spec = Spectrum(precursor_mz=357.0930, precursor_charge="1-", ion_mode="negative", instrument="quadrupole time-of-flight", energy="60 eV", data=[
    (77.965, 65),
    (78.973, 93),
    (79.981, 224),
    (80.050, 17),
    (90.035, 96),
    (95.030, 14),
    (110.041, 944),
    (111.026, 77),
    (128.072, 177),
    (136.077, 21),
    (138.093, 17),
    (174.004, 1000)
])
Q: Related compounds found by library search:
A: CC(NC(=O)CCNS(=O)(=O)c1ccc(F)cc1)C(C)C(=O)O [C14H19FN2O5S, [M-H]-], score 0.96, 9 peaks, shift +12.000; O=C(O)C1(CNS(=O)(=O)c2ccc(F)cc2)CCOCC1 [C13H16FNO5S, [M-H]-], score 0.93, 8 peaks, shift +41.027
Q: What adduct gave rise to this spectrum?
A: [M-H]-
Q: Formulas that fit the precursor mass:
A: C15H19FN2O5S (+1.1 ppm), C10H23ClN6O2S2 (-2.7 ppm), C21H12F2N4 (-7.6 ppm); 117 CHNOPSFCl formulas within 10 ppm
Q: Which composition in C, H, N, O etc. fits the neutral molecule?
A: C15H19FN2O5S
Q: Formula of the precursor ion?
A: C15H18FN2O5S-
Q: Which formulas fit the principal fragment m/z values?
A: 174.004 C6H5FNO2S-, 128.072 C6H10NO2-, 79.981 H2NO2S-
Q: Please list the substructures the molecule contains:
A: carboxylic acid; amide; sulfonamide; benzene ring; aryl fluoride
Q: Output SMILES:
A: O=C(CCNS(=O)(=O)c1ccc(F)cc1)NC(CC1CC1)C(=O)O
